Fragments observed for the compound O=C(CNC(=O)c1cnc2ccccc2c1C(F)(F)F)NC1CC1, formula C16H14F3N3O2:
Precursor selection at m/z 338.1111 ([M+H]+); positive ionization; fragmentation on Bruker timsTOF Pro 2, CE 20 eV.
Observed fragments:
above 30% of base peak:
281.054; 253.058; 224.032
5-30%:
338.112
below 5%:
320.102; 98.060
CCS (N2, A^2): 175.9
